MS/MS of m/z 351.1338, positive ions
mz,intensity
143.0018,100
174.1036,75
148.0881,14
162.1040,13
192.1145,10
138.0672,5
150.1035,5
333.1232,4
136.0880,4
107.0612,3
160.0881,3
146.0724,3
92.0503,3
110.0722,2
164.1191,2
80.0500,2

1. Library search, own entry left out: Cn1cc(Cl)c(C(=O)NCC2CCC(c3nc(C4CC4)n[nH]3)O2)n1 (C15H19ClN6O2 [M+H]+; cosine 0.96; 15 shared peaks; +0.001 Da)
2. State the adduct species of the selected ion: [M+H]+
3. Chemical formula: C15H19ClN6O2
4. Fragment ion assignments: 333.1232 C15H18ClN6O+, 143.0018 C5H4ClN2O+, 107.0612 C6H7N2+
5. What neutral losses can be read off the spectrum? H2O (water) to 333.1232
6. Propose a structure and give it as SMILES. C(NC(=O)c1c(Cl)cnn1C)C1CCC(c2nc(C3CC3)n[nH]2)O1
7. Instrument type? Bruker timsTOF Pro 2
8. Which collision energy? 40 eV
9. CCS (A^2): 179.7
